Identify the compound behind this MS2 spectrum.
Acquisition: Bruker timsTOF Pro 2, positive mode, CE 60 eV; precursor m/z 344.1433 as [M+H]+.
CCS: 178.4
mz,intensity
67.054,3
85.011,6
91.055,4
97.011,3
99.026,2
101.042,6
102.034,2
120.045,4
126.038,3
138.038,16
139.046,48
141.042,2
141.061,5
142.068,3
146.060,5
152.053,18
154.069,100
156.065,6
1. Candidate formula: C18H21N3O2S
2. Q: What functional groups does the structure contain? amide, nitrile, benzene ring, thiazole
3. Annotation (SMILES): CCc1nc(CCNC(=O)C(C)Oc2ccccc2C#N)sc1C
